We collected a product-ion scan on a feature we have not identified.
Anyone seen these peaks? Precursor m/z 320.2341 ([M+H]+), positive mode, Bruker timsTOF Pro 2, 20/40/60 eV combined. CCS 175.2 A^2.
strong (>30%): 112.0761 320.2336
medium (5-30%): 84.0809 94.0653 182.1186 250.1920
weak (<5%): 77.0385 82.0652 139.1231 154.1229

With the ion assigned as [M+H]+, the free molecule has mass 320.2341 - 1.0073 = 319.2268.
10 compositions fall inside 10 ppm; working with C18H29N3O2 (+2.7 ppm; RDBE 6).
Candidate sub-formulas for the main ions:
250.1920 C14H24N3O+, loss of C4H6O
182.1186 C10H16NO2+, loss of C8H14N2
112.0761 C6H10NO+, loss of C12H20N2O
94.0653 C6H8N+, loss of C12H22N2O2
84.0809 C5H10N+, loss of C13H20N2O2; tetrahydropyridinium (piperidine type)
Which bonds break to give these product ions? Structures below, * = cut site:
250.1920 *N1CCC(C(=O)N(CCC#N)CC2CCC2)CC1
182.1186 *C(=O)C1CCN(C(=O)C(C)C)CC1
94.0653 *CN(*)CC1CCC1
Candidate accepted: CC(C)C(=O)N1CCC(C(=O)N(CCC#N)CC2CCC2)CC1, C18H29N3O2.
